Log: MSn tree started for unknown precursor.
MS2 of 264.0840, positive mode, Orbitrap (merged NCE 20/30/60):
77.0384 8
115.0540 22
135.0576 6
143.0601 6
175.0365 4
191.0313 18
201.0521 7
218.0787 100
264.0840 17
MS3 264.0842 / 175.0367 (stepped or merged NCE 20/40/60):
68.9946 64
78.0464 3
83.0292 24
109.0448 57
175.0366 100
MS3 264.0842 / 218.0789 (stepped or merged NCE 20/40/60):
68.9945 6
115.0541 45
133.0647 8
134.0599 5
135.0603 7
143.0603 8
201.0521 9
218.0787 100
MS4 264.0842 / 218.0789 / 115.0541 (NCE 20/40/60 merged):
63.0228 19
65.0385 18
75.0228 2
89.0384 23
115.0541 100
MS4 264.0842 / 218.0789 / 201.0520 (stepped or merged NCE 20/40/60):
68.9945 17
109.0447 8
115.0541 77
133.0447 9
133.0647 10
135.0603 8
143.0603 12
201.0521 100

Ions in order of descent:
C11H13F3NO3+, minus C3H7NO2 gives C8H6F3O+
C11H13F3NO3+, minus CH2O2 gives C10H11F3NO+, minus CH4F3NO gives C9H7+
C11H13F3NO3+, minus CH2O2 gives C10H11F3NO+, minus H3N gives C10H8F3O+
{"adduct": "[M+H]+", "formula": "C11H12F3NO3", "smiles": "CC(N)(Cc1ccc(OC(F)(F)F)cc1)C(=O)O"}
